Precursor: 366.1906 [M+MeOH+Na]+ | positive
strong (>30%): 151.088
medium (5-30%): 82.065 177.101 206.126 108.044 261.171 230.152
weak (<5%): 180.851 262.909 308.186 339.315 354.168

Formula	C17H21N5O
Smiles	Nc1nccc(C2CCCN(C(=O)c3cc[nH]c3C3CC3)C2)n1
Instrument	Bruker timsTOF Pro 2
Collision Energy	40 eV
Ccs	189.1
